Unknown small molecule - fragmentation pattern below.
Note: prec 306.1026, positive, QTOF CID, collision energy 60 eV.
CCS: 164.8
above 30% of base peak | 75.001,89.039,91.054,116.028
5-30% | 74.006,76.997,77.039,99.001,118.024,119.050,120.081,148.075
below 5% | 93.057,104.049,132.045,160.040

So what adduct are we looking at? [M+H]+. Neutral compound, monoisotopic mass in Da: 305.0946. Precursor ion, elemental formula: C13H16N5O2S+. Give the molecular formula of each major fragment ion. 119.050 C8H7O+; 116.028 C3H6N3S+; 99.001 C3H3N2S+; 91.054 C7H7+; 89.039 C7H5+. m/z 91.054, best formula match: C7H7+. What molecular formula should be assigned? C13H15N5O2S. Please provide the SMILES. c1(C)nnc(NC(=O)NCc2cccc(C(=O)NC)c2)s1.
